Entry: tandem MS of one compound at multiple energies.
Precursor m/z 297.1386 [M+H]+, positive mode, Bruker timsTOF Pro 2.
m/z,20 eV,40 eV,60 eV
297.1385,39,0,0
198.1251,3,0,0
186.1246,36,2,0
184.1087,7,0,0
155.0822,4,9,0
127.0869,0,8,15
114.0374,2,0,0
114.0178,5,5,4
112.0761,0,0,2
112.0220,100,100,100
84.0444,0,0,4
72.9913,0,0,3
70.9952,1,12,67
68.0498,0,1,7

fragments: 186.1246 C8H16N3O2+; 127.0869 C6H11N2O+; 112.0220 C5H6NS+
formula: C13H20N4O2S
smiles: Cc1ncc(CN(C)CCN2C(=O)NC(C)(C)C2=O)s1
